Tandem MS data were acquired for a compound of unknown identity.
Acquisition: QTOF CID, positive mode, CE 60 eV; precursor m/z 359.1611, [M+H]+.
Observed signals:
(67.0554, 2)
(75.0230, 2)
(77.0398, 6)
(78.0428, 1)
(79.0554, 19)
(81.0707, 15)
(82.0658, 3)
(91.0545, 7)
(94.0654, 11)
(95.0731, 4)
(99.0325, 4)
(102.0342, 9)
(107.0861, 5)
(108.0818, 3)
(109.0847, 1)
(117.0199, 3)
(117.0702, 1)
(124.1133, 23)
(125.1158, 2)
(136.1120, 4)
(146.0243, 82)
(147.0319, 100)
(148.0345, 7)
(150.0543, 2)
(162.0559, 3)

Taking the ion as [M+H]+, the neutral mass is 359.1611 - 1.0073 = 358.1538 Da.
Taking C19H22N2O5 from the 72 candidates at 10 ppm (+2.7 ppm error, RDBE 10).
Here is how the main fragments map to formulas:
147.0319 C8H5NO2+, loss of C11H18NO3
146.0243 C8H4NO2+, loss of C11H19NO3
124.1133 C8H14N+, loss of C11H9NO5
102.0342 C7H4N+, loss of C12H19NO5
94.0654 C6H8N+, loss of C13H15NO5
81.0707 C6H9+, loss of C13H14N2O5
79.0554 C6H7+, loss of C13H16N2O5
Likely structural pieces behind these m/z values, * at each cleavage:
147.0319 *Oc1ccc(C#N)cc1OC
146.0243 *Oc1ccc(C#N)cc1OC
124.1133 *C1CC2CCCCC2N1*
102.0342 *c1ccc(C#N)cc1*
Our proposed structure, COc1cc(C#N)ccc1OCC(=O)N1C(C(=O)O)CC2CCCCC21, matches the formula C19H22N2O5.
